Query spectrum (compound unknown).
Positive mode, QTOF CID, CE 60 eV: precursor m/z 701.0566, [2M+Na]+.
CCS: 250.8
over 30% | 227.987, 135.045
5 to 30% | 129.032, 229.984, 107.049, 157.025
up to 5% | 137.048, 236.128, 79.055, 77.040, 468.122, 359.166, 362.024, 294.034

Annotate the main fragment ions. 135.045 C8H7O2+, 129.032 C7H6NaO+, 107.049 C7H7O+, 79.055 C6H7+, 77.040 C6H5+. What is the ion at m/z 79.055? C6H7+. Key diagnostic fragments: 77.040 = phenyl. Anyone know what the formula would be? C15H14ClNO4S. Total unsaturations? 9. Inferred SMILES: CN(C(C(=O)O)c1ccccc1)S(=O)(=O)c1ccccc1Cl. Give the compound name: 2-(N-methyl-2-chlorobenzenesulfonamido)-2-phenylacetic acid.
